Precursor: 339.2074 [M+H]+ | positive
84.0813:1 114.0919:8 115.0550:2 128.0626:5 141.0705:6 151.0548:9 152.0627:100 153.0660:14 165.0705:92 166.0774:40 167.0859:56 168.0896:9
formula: C21H26N2O2
precursor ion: C21H27N2O2+
smiles: CN(C(=O)CN1CCCC(O)C1)C(c1ccccc1)c1ccccc1
instrument: Bruker timsTOF Pro 2
collision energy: 60 eV
ccs: 186.6
